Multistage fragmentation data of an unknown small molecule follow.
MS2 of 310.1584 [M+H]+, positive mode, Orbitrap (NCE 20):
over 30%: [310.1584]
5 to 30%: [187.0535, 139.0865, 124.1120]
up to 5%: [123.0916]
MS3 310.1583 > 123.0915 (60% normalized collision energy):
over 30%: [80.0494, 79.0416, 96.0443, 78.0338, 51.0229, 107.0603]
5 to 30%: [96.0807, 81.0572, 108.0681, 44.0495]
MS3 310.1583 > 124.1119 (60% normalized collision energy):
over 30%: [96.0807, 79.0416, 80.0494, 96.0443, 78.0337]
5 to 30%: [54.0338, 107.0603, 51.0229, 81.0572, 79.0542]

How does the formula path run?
C15H24N3O2S+ -(C8H13NO2S)-> C7H11N2+
C15H24N3O2S+ -(C7H10N2O2S)-> C8H14N+
FORMULA: C15H23N3O2S
SMILES: CN(C)c1ccc(S(=O)(=O)N2CCCC2C2CCC2)cn1
